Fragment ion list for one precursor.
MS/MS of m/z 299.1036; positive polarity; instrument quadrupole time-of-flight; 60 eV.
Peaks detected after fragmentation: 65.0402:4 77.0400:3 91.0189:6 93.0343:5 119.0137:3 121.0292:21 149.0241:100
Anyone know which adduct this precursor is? [M+H]+
Which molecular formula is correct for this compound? C16H14N2O4
Structure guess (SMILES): CC1CN(C(=O)c2cccc3c2OCO3)c2cccnc2O1
